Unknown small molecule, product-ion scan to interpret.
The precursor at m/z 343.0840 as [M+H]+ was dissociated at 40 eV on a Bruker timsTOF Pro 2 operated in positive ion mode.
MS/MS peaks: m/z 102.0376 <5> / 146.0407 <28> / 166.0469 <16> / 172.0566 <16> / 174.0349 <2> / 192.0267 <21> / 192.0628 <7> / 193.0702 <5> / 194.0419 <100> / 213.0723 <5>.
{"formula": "C14H13F3N4OS", "smiles": "O=C(c1cn(-c2ccccc2C(F)(F)F)nn1)N1CCSCC1"}
